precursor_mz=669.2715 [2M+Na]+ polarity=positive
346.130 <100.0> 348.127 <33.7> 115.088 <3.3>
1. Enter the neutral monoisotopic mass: 323.1401
2. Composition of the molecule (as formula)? C16H22ClN3O2
3. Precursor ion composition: C32H44Cl2N6NaO4+
4. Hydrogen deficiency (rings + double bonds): 7
5. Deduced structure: Clc1cccc(C(C)(C)CNC(=O)NC2CCN(C)C2=O)c1
6. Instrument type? Bruker timsTOF Pro 2
7. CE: 40 eV
8. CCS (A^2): 250.9
